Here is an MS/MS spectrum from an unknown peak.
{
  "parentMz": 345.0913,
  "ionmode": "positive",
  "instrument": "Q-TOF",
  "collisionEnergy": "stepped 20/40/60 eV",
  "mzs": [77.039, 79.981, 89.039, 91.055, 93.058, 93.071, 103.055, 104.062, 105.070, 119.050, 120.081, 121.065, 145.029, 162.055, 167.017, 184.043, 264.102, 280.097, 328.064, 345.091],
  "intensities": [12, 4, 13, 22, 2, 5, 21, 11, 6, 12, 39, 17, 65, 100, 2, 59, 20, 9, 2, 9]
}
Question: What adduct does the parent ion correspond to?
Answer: [M+H]+
Question: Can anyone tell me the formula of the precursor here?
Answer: C17H17N2O4S+
Question: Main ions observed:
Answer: 184.043 C8H10NO2S+, 162.055 C9H8NO2+, 145.029 C9H5O2+
Question: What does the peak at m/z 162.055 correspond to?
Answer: C9H8NO2+
Question: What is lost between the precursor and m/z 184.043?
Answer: C9H7NO2
Question: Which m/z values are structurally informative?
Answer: 91.055 = benzyl/tropylium; 77.039 = phenyl
Question: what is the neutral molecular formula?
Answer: C17H16N2O4S
Question: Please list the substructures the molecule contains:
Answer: amide; sulfonamide; benzene ring; furan
Question: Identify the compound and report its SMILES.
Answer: CC(NC(=O)c1cc2ccccc2o1)c1ccc(S(N)(=O)=O)cc1
Question: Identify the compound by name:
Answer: N-[1-(4-sulfamoylphenyl)ethyl]-1-benzofuran-2-carboxamide
